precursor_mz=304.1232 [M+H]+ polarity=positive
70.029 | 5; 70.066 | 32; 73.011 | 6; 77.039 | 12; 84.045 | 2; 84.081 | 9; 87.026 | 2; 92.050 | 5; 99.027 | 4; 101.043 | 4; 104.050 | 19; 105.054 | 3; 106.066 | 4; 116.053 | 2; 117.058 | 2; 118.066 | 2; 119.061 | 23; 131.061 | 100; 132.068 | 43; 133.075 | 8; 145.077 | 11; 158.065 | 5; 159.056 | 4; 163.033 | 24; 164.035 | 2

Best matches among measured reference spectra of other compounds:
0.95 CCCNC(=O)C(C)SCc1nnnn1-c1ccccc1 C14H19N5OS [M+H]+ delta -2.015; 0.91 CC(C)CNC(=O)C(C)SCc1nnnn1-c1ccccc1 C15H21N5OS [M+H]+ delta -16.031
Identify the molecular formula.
C14H17N5OS
Q: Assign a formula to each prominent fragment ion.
84.081 C5H10N+, 77.039 C6H5+, 70.066 C4H8N+
Count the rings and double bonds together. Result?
9
List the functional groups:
amide, thioether, benzene ring
2D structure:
C=CCNC(=O)C(C)SCc1nnnn1-c1ccccc1
Which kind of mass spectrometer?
Bruker timsTOF Pro 2
Collision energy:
40 eV
Collision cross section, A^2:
170.7
